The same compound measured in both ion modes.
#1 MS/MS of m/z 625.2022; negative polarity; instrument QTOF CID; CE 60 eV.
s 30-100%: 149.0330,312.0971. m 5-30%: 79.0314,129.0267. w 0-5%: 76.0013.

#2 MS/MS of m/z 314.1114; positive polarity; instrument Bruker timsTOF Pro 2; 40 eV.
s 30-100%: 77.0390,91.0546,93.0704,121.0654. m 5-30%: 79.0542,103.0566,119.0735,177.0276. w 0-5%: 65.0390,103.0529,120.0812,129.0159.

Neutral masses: 313.1047 from 625.2022 as [2M-H]-; 313.1041 from 314.1114 as [M+H]+.
Formula: C14H14F3N3O2
Fragments: from the [2M-H]- precursor, 149.0330 C5H4F3N2-; 129.0267 C5H3F2N2-
Smiles: Cc1c(C(F)(F)F)n[nH]c1C(=O)NCc1ccc(CO)cc1
